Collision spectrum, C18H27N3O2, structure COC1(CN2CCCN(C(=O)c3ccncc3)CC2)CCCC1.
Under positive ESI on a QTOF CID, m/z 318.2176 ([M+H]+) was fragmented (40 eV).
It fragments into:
- S [over 30%]: 106.0295, 175.0872, 123.0557
- M [5 to 30%]: 189.1029, 163.0870, 108.0446, 243.1496, 78.0345, 95.0608, 286.1900, 81.0701, 135.0556, 140.0816, 119.0620, 80.0498, 138.1283, 70.0660, 161.0718, 136.1138
- W [up to 5%]: 68.0501
CCS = 176.2
